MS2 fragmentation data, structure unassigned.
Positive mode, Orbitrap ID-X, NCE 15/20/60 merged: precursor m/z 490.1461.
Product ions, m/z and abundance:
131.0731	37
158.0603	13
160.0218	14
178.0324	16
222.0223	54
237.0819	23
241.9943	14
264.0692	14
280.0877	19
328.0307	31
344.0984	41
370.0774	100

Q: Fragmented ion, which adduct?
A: [M+H]+
Q: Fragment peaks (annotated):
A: 370.0774 C16H20NO5S2+, 344.0984 C15H22NO4S2+, 328.0307 C13H14NO5S2+, 264.0692 C13H14NO3S+, 237.0819 C12H15NO2S+
Q: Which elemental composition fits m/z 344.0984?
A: C15H22NO4S2+
Q: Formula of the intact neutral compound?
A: C23H27N3O5S2
Q: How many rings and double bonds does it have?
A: 12
Q: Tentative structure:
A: CCCS(=O)(=O)c1c(S(=O)(=O)CCC)c2c(C)cccn2c1C(=O)NN=Cc1ccccc1
